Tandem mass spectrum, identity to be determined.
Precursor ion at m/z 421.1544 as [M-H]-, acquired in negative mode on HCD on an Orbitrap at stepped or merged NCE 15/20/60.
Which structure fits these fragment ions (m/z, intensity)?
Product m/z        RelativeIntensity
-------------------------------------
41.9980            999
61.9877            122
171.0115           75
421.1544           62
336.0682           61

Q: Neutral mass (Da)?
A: 422.1624
Q: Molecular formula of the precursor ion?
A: C19H25N4O5S-
Q: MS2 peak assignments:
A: 171.0115 C7H7O3S-; 41.9980 CNO-
Q: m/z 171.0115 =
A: C7H7O3S-
Q: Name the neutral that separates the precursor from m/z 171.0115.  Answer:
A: C12H18N4O2
Q: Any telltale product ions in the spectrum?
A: 41.9980 = cyanate
Q: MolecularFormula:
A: C19H26N4O5S
Q: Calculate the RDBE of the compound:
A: 9
Q: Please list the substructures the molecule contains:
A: amide; sulfone; methoxy; tertiary amine; benzene ring; pyrrolidine
Q: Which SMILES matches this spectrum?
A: c1cc(OC)ccc1S(=O)(=O)CCc1noc(C(=O)NCC2CCCN2CC)n1
Q: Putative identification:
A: N-[(1-ETHYLPYRROLIDIN-2-YL)METHYL]-3-[2-(4-METHOXYBENZENESULFONYL)ETHYL]-1,2,4-OXADIAZOLE-5-CARBOXAMIDE
